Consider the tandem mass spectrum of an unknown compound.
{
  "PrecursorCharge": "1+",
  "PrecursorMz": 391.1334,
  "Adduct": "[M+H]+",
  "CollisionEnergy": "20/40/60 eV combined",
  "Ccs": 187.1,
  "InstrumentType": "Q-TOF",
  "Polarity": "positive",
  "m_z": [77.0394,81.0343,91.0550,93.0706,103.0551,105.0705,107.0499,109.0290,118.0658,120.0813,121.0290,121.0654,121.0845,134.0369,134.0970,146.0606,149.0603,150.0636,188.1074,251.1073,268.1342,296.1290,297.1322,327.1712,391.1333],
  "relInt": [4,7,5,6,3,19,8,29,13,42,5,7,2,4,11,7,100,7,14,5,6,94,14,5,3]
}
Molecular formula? C19H22N2O5S. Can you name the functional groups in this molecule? amide, sulfonamide, benzene ring. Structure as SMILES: CNS(=O)(=O)Cc1ccccc1CNC(=O)C1Oc2ccccc2OC1C.
